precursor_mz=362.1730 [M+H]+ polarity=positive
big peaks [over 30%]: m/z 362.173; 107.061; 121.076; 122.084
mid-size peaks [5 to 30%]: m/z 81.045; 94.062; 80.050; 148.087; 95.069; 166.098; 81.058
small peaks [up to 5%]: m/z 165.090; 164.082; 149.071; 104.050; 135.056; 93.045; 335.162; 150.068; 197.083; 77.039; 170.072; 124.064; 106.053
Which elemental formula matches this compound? C19H19N7O. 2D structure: Cn1cncc1C1CC1C(=O)Nc1n[nH]c2c1c(-c1ccccc1)nn2C. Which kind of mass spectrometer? Bruker timsTOF Pro 2. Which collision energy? 20/40/60 eV combined. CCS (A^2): 191.3.
